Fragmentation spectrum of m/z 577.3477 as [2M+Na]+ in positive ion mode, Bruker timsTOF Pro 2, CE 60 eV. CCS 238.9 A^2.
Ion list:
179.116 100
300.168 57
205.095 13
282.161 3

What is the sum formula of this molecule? C15H23N3O2. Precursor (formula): C30H46N6NaO4+. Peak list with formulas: 300.168 C15H23N3NaO2+; 205.095 C9H14N2NaO2+; 179.116 C8H16N2NaO+. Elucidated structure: Cc1cc(C)c(C(=O)NC2(CC(N)=O)CCCCC2)[nH]1. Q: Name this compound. N-[1-(carbamoylmethyl)cyclohexyl]-3,5-dimethyl-1H-pyrrole-2-carboxamide.
